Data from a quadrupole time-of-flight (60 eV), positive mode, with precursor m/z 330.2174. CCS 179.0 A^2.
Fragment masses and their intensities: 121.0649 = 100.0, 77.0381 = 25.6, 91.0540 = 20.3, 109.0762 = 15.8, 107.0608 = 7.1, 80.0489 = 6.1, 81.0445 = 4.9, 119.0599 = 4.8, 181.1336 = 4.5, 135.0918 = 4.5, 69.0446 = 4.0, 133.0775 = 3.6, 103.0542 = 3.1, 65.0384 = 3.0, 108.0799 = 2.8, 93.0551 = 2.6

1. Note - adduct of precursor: [M+H]+
2. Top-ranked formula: C19H27N3O2
3. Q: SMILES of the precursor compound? CCn1cc(C2OCCCC2CNCc2cccc(CO)c2)cn1
